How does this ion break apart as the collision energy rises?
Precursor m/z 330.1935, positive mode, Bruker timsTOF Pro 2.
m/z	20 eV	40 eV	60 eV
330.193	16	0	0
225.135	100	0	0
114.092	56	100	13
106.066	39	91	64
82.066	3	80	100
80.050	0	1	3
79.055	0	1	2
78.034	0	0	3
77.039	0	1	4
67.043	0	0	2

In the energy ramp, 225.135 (C10H17N4O2+) starts as the base peak and 82.066 (C5H8N+) ends as it.
Question: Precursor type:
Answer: [M+H]+
Question: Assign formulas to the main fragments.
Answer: 225.135 C10H17N4O2+, 114.092 C6H12NO+, 106.066 C7H8N+, 82.066 C5H8N+
Question: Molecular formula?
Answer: C17H23N5O2
Question: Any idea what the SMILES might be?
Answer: COC1CC(C(=O)Nc2ccn(CCc3ccncc3)n2)N(C)C1
